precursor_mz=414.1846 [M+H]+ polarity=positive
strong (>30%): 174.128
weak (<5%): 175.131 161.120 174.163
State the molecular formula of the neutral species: C22H27N3O3S. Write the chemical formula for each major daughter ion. 174.128 C12H16N+. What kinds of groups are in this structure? amide, aniline nitrogen, sulfonamide, benzene ring. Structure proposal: Cc1cc(C)c2c(c1)N(CC(=O)N1c3ccc(S(N)(=O)=O)cc3CC1C)CCC2. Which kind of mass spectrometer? Orbitrap ID-X. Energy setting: NCE 30.
